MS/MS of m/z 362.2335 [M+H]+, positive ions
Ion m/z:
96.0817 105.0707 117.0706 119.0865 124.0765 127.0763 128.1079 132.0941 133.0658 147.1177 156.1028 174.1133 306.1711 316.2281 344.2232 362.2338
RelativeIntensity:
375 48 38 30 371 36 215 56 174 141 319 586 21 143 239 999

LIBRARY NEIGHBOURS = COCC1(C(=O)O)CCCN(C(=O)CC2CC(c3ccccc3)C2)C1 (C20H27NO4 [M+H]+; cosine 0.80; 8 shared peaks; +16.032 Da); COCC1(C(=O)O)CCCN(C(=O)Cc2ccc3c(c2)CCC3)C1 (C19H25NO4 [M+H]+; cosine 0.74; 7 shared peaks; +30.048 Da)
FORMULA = C21H31NO4
PRECURSOR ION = C21H32NO4+
FRAGMENTS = 174.1133 C8H16NO3+, 124.0765 C7H10NO+, 96.0817 C6H10N+
GROUPS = carboxylic acid; amide; methoxy; benzene ring; piperidine
SMILES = COCC1(C(=O)O)CCCN(C(=O)CCc2ccc(C(C)(C)C)cc2)C1
NAME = 1-[3-(4-tert-butylphenyl)propanoyl]-3-(methoxymethyl)piperidine-3-carboxylic acid
INSTRUMENT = Bruker timsTOF Pro 2
COLLISION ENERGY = 20/40/60 eV combined
CCS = 194.5
